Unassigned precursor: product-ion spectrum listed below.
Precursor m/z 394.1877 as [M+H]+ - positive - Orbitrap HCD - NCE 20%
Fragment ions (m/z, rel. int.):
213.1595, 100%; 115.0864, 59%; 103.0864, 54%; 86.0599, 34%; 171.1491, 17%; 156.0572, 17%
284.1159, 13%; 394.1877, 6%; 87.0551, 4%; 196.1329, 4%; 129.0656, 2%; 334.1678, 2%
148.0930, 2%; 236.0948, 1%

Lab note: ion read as [M+H]+, so M = 394.1877 - 1.0073 = 393.1804 Da.
Mass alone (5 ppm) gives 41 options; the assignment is C20H28ClN3O3, error -3.8 ppm, RDBE 8.
Formulas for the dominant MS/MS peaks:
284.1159 C13H19ClN3O2+, loss of C7H10O
213.1595 C11H21N2O2+, loss of C9H8ClNO
196.1329 C11H18NO2+, loss of C9H11ClN2O
171.1491 C9H19N2O+, loss of C11H10ClNO2
156.0572 C8H11ClN+, loss of C12H18N2O3
115.0864 C5H11N2O+, loss of C15H18ClNO2
87.0551 C3H7N2O+, loss of C17H22ClNO2
86.0599 C4H8NO+, loss of C16H21ClN2O2
Fragment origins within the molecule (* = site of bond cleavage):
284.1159 *N(CCN(*)C(=O)NCCc1ccc(Cl)cc1)C(C)=O
213.1595 *N1CCN(C(C)=O)C2(CCOCC2)CC1
196.1329 *CCN(C(C)=O)C1(CC*)CCOCC1
171.1491 *N1CCN(*)C2(CCOCC2)CC1
Record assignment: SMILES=CC(=O)N1CCN(C(=O)NCCc2ccc(Cl)cc2)CCC12CCOCC2; formula=C20H28ClN3O3
